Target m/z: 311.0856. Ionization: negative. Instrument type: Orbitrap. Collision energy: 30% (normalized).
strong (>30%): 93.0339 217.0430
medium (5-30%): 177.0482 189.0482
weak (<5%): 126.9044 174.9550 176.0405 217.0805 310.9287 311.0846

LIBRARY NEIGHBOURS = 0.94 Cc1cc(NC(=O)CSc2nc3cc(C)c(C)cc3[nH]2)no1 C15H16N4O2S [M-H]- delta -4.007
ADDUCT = [M-H]-
CANDIDATE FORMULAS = C17H16N2O2S (-1.2 ppm), C17H13F5 (-2.8 ppm), C10H13FN8OS (+3.7 ppm); 29 CHNOPSFCl formulas within 5 ppm
FORMULA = C17H16N2O2S
PRECURSOR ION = C17H15N2O2S-
FRAGMENTS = 217.0430 C11H9N2OS-; 189.0482 C10H9N2S-; 93.0339 C6H5O-
SMILES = Cc1cc2nc(SCC(=O)c3ccc(O)cc3)[nH]c2cc1C
